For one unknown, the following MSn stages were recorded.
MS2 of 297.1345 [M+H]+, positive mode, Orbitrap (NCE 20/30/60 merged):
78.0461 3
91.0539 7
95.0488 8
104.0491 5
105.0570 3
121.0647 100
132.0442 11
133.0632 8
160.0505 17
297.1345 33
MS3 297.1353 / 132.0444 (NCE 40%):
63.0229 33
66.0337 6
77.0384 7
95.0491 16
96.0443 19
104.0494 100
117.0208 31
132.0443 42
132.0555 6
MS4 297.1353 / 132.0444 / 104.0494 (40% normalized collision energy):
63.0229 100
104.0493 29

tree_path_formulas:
C16H17N4O2+, minus C8H11N3O gives C8H6NO+, minus CO gives C7H6N+
Formula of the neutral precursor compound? C16H16N4O2. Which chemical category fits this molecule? Organoheterocyclic compounds > Benzotriazoles. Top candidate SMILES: c12cc(C(=O)NCc3ccc(OC)cc3)ccc1n(C)nn2. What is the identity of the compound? N-[(4-METHOXYPHENYL)METHYL]-1-METHYL-1H-1,2,3-BENZOTRIAZOLE-5-CARBOXAMIDE.
